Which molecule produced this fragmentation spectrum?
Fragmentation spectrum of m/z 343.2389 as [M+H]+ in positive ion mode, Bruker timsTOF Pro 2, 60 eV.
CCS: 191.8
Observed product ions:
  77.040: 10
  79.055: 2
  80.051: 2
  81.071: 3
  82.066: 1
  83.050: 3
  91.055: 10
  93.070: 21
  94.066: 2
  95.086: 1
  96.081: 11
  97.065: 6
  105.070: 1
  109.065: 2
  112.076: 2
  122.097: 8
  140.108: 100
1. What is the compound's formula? C21H30N2O2
2. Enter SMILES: C1CN(C(=O)CN2CCC3CCC(O)C32)CCC1Cc1ccccc1
